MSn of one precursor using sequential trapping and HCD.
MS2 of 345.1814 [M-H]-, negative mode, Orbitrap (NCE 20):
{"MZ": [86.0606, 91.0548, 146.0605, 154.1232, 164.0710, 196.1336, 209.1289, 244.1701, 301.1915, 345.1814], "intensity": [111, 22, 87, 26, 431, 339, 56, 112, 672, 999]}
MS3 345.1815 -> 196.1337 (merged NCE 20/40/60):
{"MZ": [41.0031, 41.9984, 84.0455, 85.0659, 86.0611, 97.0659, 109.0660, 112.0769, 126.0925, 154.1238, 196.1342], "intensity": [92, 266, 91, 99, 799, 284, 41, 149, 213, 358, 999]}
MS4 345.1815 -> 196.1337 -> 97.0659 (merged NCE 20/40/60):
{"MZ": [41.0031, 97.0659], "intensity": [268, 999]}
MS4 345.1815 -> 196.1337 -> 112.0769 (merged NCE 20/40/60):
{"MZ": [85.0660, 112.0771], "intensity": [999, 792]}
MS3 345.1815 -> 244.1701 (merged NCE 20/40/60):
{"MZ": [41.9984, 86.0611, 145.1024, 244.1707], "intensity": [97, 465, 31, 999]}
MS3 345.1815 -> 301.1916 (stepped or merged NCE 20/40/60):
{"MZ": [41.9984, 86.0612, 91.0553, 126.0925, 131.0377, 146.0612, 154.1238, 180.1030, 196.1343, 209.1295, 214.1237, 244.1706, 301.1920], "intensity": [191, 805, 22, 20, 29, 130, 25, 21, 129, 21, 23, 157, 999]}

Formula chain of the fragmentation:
C19H25N2O4- -(C8H7NO2)-> C11H18NO2- -(C5H9NO)-> C6H9O-
C19H25N2O4- -(C8H7NO2)-> C11H18NO2- -(C5H8O)-> C6H10NO-
C19H25N2O4- -(CO2)-> C18H25N2O2-
formula	C19H26N2O4
smiles	CC(C)C(=O)N1CCC(C(=O)N(CC(=O)O)Cc2ccccc2)CC1
